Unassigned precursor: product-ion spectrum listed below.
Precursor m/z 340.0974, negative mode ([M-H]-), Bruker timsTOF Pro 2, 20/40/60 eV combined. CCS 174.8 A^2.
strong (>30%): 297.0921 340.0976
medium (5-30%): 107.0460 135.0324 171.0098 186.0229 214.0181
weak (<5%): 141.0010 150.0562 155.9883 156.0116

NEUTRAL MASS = 341.1045
PRECURSOR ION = C14H18N3O5S-
FRAGMENTS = 297.0921 C13H17N2O4S-, 214.0181 C8H8NO4S-, 186.0229 C7H8NO3S-, 150.0562 C8H8NO2-, 135.0324 C7H5NO2-
NEUTRAL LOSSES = CHNO (isocyanic acid) to 297.0921
FORMULA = C14H19N3O5S
RDBE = 7
GROUPS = amide; lactam; methoxy; sulfonamide; benzene ring
SMILES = COc1ccc(S(=O)(=O)NC2CCCCNC2=O)cc1C(N)=O
